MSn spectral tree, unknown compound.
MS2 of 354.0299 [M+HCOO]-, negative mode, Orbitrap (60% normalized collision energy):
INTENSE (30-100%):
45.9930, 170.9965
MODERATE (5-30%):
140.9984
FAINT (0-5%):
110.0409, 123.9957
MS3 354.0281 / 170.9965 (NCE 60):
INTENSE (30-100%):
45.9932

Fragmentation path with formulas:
C14H10ClFN3O5-, minus C8H6FNO3 gives C6H4ClN2O2-
1. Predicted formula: C13H9ClFN3O3
2. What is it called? DTHIB
3. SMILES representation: O=C(Nc1ccc(F)cc1)Nc1ccc(Cl)c([N+](=O)[O-])c1
